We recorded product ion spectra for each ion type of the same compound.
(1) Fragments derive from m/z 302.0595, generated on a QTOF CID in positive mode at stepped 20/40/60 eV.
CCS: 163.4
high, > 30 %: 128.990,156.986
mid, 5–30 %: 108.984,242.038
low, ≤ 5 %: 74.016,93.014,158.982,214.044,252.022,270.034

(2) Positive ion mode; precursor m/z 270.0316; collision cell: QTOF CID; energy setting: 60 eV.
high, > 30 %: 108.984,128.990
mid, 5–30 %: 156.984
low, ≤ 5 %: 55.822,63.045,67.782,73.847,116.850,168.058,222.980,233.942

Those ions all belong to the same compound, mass 301.0522 from 302.0595 as [M+H]+; 301.0505 from 270.0316 as [M+H-CH3OH]+.
1. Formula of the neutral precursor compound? C13H13ClFNO4
2. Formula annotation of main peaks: from the [M+H-CH3OH]+ precursor, 128.990 C6H3ClF+, 108.984 C6H2Cl+
3. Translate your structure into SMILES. COC(=O)C1(NC(=O)c2cccc(Cl)c2F)CC(O)C1
